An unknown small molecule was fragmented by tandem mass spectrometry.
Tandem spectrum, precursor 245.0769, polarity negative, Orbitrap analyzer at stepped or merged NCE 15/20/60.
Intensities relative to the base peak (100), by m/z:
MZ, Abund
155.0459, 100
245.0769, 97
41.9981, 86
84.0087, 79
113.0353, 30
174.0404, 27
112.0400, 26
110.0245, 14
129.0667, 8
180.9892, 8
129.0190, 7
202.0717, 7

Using [M-H]-, the arithmetic 245.0769 + 1.0073 gives 246.0842 Da for M.
Tolerance 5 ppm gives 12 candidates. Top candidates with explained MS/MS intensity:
C10H15FN2O2S +1.4 ppm, 62%
C7H16F2N2O3S -3.2 ppm, 35%
C9H14N2O6 -4.1 ppm, 98%
The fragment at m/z 155.0459 argues against C10H15FN2O2S, since only C9H14N2O6 gives a fit, namely C6H7N2O3-.
The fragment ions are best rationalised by C9H14N2O6 (delta -4.1 ppm, RDBE 4).
Going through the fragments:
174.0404 C6H8NO5-, loss of C3H5NO
155.0459 C6H7N2O3-, loss of C3H6O3
129.0667 C5H9N2O2-, loss of C4H4O4
129.0190 C5H5O4-, loss of C4H8N2O2
113.0353 C4H5N2O2-, loss of an anhydropentose (C5H8O4)
112.0400 C5H6NO2-, loss of C4H7NO4
110.0245 C5H4NO2-, loss of C4H9NO4
84.0087 C3H2NO2-, loss of C6H11NO4
41.9981 CNO-, loss of C8H13NO5; cyanate
Assign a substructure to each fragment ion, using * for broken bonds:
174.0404 *C(=O)N(*)C1OC(CO)C(O)C1O
155.0459 *C(O)C(*)N1CCC(=O)NC1=O
129.0667 *C(*)N1CCC(=O)NC1=O
113.0353 *N1CCC(=O)NC1=O
The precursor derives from 5,6-Dihydrouridine (C9H14N2O6), SMILES O=C1CCN(C2OC(CO)C(O)C2O)C(=O)N1.
